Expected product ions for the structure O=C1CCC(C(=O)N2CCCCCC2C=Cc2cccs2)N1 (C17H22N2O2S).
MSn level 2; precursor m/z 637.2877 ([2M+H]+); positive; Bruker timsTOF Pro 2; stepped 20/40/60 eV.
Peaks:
strong (>30%): 191.089 209.128 319.147
medium (5-30%): 84.045 98.096 208.116
Ion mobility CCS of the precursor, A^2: 243.1
